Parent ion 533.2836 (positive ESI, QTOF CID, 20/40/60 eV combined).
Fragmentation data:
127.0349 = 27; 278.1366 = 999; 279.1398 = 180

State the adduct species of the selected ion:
[2M+Na]+
How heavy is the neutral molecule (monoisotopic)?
255.1471
Q: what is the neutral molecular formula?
C13H21NO4
Proposed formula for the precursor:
C26H42N2NaO8+
Fragmentation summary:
278.1366 C13H21NNaO4+
